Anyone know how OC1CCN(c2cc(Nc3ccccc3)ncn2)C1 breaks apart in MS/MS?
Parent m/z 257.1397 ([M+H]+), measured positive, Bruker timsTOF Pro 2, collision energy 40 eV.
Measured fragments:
[70.0655, 107] "C4H8N+", [92.0498, 62] "C6H6N+", [143.0611, 511], [145.0769, 188], [146.0753, 56], [157.0767, 210], [185.0719, 174], [195.0923, 128], [199.0983, 117] "C11H11N4+", [229.1086, 79] "C12H13N4O+", [239.1299, 415] "C14H15N4+", [257.1405, 1000] "C14H17N4O+"
CCS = 161.4
